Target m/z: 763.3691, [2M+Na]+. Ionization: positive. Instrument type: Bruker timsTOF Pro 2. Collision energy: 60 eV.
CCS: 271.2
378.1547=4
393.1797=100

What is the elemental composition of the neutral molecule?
C21H26N2O4
